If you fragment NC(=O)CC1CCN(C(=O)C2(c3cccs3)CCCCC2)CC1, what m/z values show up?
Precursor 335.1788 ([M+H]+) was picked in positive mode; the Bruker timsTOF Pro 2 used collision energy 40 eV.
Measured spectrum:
81.070=0.09
82.065=0.02
97.011=1.00
123.027=0.04
126.092=0.06
143.118=0.03
165.074=0.45
Ion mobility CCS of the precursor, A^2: 176.0
